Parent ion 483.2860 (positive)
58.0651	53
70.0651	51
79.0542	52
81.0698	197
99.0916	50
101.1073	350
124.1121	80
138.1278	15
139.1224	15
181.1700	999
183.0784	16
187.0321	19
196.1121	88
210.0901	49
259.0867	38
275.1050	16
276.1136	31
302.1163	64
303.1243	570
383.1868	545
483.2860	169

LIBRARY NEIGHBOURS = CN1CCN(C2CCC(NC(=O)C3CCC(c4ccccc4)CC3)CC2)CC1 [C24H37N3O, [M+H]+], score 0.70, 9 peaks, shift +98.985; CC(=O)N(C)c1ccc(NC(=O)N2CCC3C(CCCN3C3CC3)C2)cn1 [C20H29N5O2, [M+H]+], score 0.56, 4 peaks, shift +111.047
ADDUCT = [M+H]+
FORMULA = C29H34N6O
FRAGMENTS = 383.1868 C24H23N4O+; 303.1243 C18H15N4O+; 302.1163 C18H14N4O+; 181.1700 C11H21N2+; 124.1121 C8H14N+; 101.1073 C5H13N2+; 81.0698 C6H9+; 58.0651 C3H8N+
GROUPS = tertiary amine; benzene ring; piperazine; pyrimidine
SMILES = CN1CCN(C2CCC(n3cc(-c4ccc(Oc5ccccc5)cc4)c4c(N)ncnc43)CC2)CC1
INSTRUMENT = Orbitrap ID-X
COLLISION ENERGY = NCE 20/30/60 merged
